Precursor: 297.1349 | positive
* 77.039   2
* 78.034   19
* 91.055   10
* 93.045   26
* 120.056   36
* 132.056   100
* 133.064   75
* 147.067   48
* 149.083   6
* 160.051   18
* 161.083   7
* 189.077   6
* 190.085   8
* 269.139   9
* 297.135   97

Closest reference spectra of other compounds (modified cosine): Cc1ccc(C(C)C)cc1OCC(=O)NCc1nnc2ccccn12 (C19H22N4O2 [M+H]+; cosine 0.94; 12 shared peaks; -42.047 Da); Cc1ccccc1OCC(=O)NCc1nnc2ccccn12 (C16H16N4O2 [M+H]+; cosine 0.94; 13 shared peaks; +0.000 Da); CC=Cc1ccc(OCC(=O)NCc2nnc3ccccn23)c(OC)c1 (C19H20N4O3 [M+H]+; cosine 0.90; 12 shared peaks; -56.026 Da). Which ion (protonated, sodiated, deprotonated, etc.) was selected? [M+H]+. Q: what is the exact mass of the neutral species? 296.1273. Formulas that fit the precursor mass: C16H16N4O2 (+1.0 ppm), C15H20O6 (+5.5 ppm), C8H21ClN8S (-7.5 ppm); 28 CHNOPSFCl formulas within 10 ppm. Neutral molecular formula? C16H16N4O2. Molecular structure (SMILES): Cc1cccc(OCC(=O)NCc2nnc3ccccn23)c1. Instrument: Bruker timsTOF Pro 2. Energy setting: stepped 20/40/60 eV. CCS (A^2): 171.6.
